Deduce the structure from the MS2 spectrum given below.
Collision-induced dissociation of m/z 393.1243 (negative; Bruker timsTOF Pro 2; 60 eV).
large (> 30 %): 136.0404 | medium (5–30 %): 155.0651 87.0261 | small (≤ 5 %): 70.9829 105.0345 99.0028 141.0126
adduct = [M+HCOO]-
formula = C16H20N4O3S
name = 3-[1-(2-ethyl-1,3-thiazol-4-yl)ethyl]-1-[2-(4-nitrophenyl)ethyl]urea
smiles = CCc1nc(C(C)NC(=O)NCCc2ccc([N+](=O)[O-])cc2)cs1
